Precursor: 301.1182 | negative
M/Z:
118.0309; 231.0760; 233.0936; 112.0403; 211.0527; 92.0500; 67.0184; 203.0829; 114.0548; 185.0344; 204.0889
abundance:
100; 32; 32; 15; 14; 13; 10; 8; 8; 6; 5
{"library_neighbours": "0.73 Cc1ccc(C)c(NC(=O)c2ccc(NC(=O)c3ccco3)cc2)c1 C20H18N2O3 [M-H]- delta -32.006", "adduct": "[M-H]-", "candidate_formulas": "C9H15FN8O3 (+1.2 ppm), C8H22N4O6S (-1.8 ppm), C7H17F3N8S (+1.9 ppm), C16H18N2O4 (-3.9 ppm), C19H20ClF (+5.7 ppm); 41 CHNOPSFCl formulas within 10 ppm", "formula": "C16H18N2O4", "fragments": "233.0936 C12H13N2O3-, 231.0760 C12H11N2O3-, 211.0527 C12H7N2O2-, 203.0829 C11H11N2O2-, 118.0309 C7H4NO-, 112.0403 C5H6NO2-, 92.0500 C6H6N-, 67.0184 C4H3O-", "smiles": "CCC(CO)NC(=O)c1ccc(NC(=O)c2ccco2)cc1", "instrument": "Bruker timsTOF Pro 2", "collision_energy": "40 eV", "ccs": "191.4"}
